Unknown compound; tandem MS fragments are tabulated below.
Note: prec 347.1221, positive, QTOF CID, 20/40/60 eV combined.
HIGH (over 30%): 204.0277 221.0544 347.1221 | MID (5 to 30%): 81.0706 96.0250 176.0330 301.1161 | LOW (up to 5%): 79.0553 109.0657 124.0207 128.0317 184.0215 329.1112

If [M+H]+ is correct, the neutral compound is 347.1221 - 1.0073 = 346.1148 Da.
Elemental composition C15H17F3N2O4 (+2.3 ppm, RDBE 7), picked from 89 formulas within 10 ppm.
Formulas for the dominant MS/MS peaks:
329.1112 C15H16F3N2O3+, loss of water (H2O)
301.1161 C14H16F3N2O2+, loss of formic acid (or H2O + CO) (CH2O2)
221.0544 C8H8F3N2O2+, loss of C7H10O2
204.0277 C8H5F3NO2+, loss of C7H13NO2
81.0706 C6H9+, loss of C9H9F3N2O4
Which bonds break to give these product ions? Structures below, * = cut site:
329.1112 *C(=O)C1CCC(NC(=O)c2cccnc2OCC(F)(F)F)CC1
301.1161 *C1CCC(NC(=O)c2cccnc2OCC(F)(F)F)CC1
221.0544 *NC(=O)c1cccnc1OCC(F)(F)F
204.0277 *C(=O)c1cccnc1OCC(F)(F)F
Solution: 4-[2-(2,2,2-trifluoroethoxy)pyridine-3-amido]cyclohexane-1-carboxylic acid (C15H17F3N2O4), SMILES O=C(NC1CCC(C(=O)O)CC1)c1cccnc1OCC(F)(F)F.
